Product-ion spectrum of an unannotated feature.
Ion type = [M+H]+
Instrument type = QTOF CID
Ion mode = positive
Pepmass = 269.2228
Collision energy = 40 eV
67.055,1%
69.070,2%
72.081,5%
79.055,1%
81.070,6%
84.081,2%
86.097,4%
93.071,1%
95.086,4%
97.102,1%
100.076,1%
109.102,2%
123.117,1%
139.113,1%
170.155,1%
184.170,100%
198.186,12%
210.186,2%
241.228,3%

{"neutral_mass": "268.2151", "precursor_ion": "C15H29N2O2+", "fragments": "198.186 C12H24NO+; 184.170 C11H22NO+; 86.097 C5H12N+; 81.070 C6H9+; 72.081 C4H10N+", "formula": "C15H28N2O2", "rdbe": "3", "groups": "lactam, tertiary amine, piperazine", "smiles": "CC1C(=O)N(C)CCN1CCCCC1CCOCC1"}
